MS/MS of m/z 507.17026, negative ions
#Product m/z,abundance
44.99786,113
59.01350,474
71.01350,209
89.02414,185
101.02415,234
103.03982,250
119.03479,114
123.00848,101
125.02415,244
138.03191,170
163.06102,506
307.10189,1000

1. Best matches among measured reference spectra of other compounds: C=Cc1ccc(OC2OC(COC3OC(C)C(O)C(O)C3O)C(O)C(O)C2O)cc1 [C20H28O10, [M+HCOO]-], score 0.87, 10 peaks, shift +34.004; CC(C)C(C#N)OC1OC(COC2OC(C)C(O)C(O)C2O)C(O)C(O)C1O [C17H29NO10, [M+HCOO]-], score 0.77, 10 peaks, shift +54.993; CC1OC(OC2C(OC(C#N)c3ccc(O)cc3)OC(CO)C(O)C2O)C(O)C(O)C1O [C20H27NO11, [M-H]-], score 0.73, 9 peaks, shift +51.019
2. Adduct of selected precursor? [M+HCOO]-
3. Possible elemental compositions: C23H28F2N4S2 (-0.6 ppm), C26H19FN8 (+0.8 ppm), C15H35N4O6PS2 (-3.3 ppm), C20H30O12 (-3.6 ppm); 128 CHNOPSFCl formulas within 5 ppm
4. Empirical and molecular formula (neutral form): C20H30O12
5. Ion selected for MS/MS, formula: C21H31O14-
6. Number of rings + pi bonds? 6
7. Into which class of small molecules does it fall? Organooxygen compounds / Carbohydrates and carbohydrate conjugates
8. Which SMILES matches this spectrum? COc1ccc(OC2OC(COC3OC(C)C(O)C(O)C3O)C(O)C(O)C2O)cc1OC
9. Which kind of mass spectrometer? Orbitrap ID-X
10. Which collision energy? stepped or merged NCE 15/20/60
